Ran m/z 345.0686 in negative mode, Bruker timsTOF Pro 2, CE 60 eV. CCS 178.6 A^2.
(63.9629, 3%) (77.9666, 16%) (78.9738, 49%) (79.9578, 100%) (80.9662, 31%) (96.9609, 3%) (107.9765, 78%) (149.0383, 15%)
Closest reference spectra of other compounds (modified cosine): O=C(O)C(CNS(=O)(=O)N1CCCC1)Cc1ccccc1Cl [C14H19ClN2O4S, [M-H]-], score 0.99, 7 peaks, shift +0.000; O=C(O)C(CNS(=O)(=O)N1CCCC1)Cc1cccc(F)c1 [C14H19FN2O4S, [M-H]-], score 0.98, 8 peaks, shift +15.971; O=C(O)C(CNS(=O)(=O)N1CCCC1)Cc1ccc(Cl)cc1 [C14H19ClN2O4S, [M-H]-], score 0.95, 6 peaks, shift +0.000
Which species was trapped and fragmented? [M-H]-
Candidate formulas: C14H19ClN2O4S (+1.4 ppm), C12H24ClO5PS (-3.4 ppm), C12H22Cl2FN2O2P (-6.1 ppm); 115 CHNOPSFCl formulas within 10 ppm
Identify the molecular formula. C14H19ClN2O4S
Which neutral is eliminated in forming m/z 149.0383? C10H9ClO2
Structure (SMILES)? N(CC(Cc1cccc(Cl)c1)C(=O)O)S(=O)(=O)N1CCCC1
